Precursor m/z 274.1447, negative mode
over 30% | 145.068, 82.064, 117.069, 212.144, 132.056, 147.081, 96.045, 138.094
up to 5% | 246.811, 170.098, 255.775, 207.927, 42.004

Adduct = [M-H]-
Candidate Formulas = C16H21NO3 (-0.6 ppm), C11H22ClN5O (+2.5 ppm), C9H21N7OS (-3.1 ppm), C11H21F4NO2 (+4.1 ppm); 11 CHNOPSFCl formulas within 10 ppm
Formula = C16H21NO3
Precursor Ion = C16H20NO3-
Fragments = 212.144 C15H18N-, 138.094 C8H12NO-, 96.045 C5H6NO-
Rdbe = 7
Smiles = CC(C)CC1(NC(=O)c2cccc(CC(=O)O)c2)CC1
Name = 2-(3-{[1-(2-methylpropyl)cyclopropyl]carbamoyl}phenyl)acetic acid
Instrument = Bruker timsTOF Pro 2
Collision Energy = 40 eV
Ccs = 187.7
